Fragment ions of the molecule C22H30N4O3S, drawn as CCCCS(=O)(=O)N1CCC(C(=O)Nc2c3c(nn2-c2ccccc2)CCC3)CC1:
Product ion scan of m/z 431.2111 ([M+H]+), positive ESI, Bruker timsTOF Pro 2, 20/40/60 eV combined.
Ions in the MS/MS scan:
intense, above 30% of base peak: 431.2119; 200.1189. moderate, 5-30%: 183.0923; 132.0686; 84.0807; 150.0590; 254.1290; 204.1058. faint, below 5%: 173.1080; 143.0730; 82.0651; 226.0978; 156.0802.
